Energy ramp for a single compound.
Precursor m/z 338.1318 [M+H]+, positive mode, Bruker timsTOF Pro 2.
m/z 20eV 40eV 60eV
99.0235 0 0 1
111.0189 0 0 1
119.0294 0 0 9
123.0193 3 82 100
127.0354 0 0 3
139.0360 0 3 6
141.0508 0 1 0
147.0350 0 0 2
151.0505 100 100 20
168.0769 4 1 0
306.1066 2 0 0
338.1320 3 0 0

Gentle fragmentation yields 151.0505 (C7H7N2O2+) as the main ion, while stronger fragmentation makes 123.0193 (C5H3N2O2+) the main ion.
Give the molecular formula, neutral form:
C16H17F2N3O3
Tentative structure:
COCC(NC(=O)c1cnn2c1OCCC2)c1ccc(F)c(F)c1
